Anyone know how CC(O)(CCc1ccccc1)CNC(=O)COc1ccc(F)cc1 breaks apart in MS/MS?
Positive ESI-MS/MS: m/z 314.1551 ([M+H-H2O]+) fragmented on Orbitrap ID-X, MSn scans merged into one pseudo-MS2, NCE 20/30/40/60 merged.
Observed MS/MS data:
M/Z	rel_int	label
145.1010	1000	C11H13+
91.0541	410	C7H7+
117.0697	288	C9H9+
115.0541	226	C9H7+
105.0697	201	C8H9+
170.0612	113	C8H9FNO2+
130.0775	107	C10H10+
75.0228	102	C6H3+
